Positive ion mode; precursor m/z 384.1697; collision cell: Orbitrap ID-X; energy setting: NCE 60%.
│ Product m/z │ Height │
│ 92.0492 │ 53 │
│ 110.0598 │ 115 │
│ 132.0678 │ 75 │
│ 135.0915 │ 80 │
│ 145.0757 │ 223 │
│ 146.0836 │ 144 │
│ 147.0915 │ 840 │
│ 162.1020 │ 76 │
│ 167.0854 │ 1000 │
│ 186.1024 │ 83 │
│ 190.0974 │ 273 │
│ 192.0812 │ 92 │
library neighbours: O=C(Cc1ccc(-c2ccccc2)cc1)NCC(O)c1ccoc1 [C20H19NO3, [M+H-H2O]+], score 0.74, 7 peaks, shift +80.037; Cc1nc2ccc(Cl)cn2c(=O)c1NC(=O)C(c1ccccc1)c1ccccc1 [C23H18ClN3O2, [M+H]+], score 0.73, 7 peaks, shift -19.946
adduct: [M+H]+
formula: C24H21N3O2
fragments: 192.0812 C14H10N+; 190.0974 C10H12N3O+; 186.1024 C11H12N3+; 167.0854 C13H11+; 162.1020 C9H12N3+; 147.0915 C9H11N2+; 146.0836 C9H10N2+; 145.0757 C9H9N2+
smiles: Cc1cccc2nc(C)c(NC(=O)Cc3ccc(-c4ccccc4)cc3)c(=O)n12
